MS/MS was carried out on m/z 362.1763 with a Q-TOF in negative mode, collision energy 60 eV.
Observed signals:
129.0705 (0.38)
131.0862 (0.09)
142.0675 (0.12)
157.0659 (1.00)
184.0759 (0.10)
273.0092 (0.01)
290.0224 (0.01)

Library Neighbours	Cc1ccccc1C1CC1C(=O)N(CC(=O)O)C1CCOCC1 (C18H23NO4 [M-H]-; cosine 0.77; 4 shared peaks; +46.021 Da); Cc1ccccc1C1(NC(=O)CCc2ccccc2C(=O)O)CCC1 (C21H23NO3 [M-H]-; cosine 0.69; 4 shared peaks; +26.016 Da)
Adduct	[M-H]-
Candidate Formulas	C23H25NO3 (+0.4 ppm), C14H28F3NO6 (-9.1 ppm), C18H23F2N5O (-9.6 ppm); 47 CHNOPSFCl formulas within 10 ppm
Formula	C23H25NO3
Precursor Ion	C23H24NO3-
Smiles	Cc1ccccc1C1CC1C(=O)N1CCC(C(=O)O)(c2ccccc2)CC1
